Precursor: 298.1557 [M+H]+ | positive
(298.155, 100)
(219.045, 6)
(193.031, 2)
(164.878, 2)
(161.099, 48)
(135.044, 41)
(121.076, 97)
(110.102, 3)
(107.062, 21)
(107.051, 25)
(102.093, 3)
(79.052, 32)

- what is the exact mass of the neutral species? 297.1477
- What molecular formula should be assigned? C17H19N3O2
- Annotate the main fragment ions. 121.076 C7H9N2+; 107.062 C6H7N2+; 107.051 C7H7O+
- The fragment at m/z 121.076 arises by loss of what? C10H11NO2
- SMILES: O=C(O)c1ccc(CN2CCN(c3ccccn3)CC2)cc1
- Which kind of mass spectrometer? Bruker timsTOF Pro 2
- Which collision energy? stepped 20/40/60 eV
- Collision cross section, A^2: 195.1
